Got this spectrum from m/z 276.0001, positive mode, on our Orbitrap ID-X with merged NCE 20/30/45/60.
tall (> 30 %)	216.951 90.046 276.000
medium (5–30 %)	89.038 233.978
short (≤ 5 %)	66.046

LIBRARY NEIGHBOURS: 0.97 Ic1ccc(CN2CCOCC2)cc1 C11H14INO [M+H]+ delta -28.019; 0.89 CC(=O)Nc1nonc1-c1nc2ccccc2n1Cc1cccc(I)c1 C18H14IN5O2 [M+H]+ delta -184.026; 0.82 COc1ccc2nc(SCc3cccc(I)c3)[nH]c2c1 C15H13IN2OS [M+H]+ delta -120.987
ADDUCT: [M+H]+
NEUTRAL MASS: 274.9919
FORMULA: C8H10IN3
NAME: Iobenguane
SMILES: NC(N)=NCc1cccc(I)c1
